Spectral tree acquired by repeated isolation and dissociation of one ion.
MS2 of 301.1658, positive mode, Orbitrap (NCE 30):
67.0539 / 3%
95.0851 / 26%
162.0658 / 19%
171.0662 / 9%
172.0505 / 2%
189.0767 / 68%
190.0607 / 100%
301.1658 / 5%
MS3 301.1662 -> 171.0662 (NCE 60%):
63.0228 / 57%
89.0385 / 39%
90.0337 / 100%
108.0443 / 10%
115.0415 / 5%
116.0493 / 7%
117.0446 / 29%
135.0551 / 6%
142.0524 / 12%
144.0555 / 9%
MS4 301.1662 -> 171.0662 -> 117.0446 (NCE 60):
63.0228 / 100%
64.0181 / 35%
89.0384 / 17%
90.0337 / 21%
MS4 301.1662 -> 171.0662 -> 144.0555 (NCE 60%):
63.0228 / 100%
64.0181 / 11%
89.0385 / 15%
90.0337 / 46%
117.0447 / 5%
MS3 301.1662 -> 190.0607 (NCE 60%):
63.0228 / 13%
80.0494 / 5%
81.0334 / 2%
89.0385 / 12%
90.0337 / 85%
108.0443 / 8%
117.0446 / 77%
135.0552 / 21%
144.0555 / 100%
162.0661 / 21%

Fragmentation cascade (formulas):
C16H21N4O2+ -(C7H14O2)-> C9H7N4+ -(C2H2N2)-> C7H5N2+
C16H21N4O2+ -(C7H14O2)-> C9H7N4+ -(CHN)-> C8H6N3+
adduct	[M+H]+
formula	C16H20N4O2
smiles	O=C(NC1CCC(CO)CC1)c1ccc(-c2cn[nH]c2)cn1
